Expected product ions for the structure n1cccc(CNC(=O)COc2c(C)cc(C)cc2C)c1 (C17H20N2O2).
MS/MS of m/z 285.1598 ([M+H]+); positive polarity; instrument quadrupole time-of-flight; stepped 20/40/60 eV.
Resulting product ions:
strong (>30%): 93.0575 [C6H7N+] 107.0607 [C6H7N2+] 150.0793 [C8H10N2O+] 285.1602 [C17H21N2O2+]
medium (5-30%): 80.0496 [C5H6N+] 92.0496 [C6H6N+] 120.0449 [C7H6NO+] 149.0966 [C10H13O+] 177.0913 [C11H13O2+]
weak (<5%): 109.0754 [C6H9N2+] 149.0714 [C8H9N2O+]
Collision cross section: 175.6
